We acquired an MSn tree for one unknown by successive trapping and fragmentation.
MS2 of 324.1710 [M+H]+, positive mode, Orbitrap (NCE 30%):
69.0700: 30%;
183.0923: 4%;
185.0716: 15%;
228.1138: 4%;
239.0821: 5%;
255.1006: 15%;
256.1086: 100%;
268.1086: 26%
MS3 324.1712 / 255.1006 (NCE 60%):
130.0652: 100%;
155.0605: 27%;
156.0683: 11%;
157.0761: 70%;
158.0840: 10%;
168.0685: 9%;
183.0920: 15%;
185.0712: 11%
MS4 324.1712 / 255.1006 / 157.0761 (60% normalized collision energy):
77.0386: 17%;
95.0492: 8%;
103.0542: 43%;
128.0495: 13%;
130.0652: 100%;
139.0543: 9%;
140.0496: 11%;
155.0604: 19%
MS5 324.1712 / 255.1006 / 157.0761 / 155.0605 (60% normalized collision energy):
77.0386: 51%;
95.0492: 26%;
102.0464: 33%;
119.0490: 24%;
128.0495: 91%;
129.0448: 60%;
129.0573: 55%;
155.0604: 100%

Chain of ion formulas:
C19H22N3O2+, minus C5H9 gives C14H13N3O2+, minus C4H4NO2 gives C10H9N2+, minus H2 gives C10H7N2+
Question: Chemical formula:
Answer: C19H21N3O2
Question: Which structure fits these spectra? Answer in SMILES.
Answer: C=CC(C)(C)c1[nH]c2ccccc2c1C=C1NC(=O)C(C)NC1=O
Question: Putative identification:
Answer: neoechinulin A
Question: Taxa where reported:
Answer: Aspergillus ruber, Aspergillus amstelodami, Aspergillus stellatus, Aspergillus repens
